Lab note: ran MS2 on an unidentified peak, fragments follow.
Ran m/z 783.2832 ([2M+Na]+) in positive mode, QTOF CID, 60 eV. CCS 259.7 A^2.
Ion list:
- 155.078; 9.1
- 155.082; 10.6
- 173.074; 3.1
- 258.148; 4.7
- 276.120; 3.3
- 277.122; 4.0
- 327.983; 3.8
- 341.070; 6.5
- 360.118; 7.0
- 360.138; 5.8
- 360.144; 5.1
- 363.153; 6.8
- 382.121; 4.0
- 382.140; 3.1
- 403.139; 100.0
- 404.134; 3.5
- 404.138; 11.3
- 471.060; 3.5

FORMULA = C20H20N4O4
RDBE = 13
GROUPS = amide; methoxy; benzene ring
SMILES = COc1ccc(NC(C)=O)cc1NC(=O)Cc1nn(C)c(=O)c2ccccc12
